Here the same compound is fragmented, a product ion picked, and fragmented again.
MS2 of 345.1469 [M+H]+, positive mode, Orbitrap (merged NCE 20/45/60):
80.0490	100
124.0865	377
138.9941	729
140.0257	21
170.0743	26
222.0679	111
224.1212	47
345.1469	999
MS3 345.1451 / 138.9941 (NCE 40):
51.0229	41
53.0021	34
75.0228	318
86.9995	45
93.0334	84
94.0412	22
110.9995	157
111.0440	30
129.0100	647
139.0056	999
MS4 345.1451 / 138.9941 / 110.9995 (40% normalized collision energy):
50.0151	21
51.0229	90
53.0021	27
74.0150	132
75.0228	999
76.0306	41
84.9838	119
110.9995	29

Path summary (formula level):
C18H22ClN4O+, minus C11H18N4 gives C7H4ClO+, minus CO gives C6H4Cl+
- Molecular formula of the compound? C18H21ClN4O
- Annotated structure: Cc1cc(N(C)C2CCN(C(=O)c3cccc(Cl)c3)CC2)ncn1
